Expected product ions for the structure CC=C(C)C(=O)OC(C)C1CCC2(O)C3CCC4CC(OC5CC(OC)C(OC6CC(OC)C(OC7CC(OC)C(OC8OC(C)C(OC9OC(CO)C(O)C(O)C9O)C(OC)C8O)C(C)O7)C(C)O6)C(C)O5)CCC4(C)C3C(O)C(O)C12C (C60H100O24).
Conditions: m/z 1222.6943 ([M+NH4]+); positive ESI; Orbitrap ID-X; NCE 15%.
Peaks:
95.0489 16
97.0646 100
113.0597 9
145.0858 34
273.1340 34
333.2432 16
433.2958 36
